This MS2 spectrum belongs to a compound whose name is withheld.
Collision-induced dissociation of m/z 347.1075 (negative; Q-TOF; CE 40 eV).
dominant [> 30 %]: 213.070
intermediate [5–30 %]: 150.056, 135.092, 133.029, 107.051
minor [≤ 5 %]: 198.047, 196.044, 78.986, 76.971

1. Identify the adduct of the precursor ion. [M-H]-
2. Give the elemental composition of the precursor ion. C17H19N2O4S-
3. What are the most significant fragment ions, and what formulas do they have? 213.070 C9H13N2O2S-, 150.056 C8H8NO2-, 135.092 C8H11N2-, 133.029 C8H5O2-, 107.051 C7H7O-
4. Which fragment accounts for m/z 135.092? C8H11N2-
5. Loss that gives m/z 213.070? C8H6O2
6. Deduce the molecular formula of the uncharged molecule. C17H20N2O4S
7. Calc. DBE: 9
8. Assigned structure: CC(NC(=O)Cc1ccccc1O)c1ccccc1NS(C)(=O)=O
9. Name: 2-(2-hydroxyphenyl)-N-[1-(2-methanesulfonamidophenyl)ethyl]acetamide
